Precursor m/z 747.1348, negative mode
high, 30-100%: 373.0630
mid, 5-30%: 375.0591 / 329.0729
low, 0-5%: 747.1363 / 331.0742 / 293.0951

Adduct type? [2M-H]-. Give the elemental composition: C15H19ClN2O5S. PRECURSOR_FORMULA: C30H37Cl2N4O10S2-. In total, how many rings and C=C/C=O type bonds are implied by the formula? 7. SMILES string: O=C(O)c1ccc(S(=O)(=O)NCC2(N3CCOCC3)CC2)cc1Cl. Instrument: Bruker timsTOF Pro 2. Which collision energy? 20 eV. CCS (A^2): 257.7.
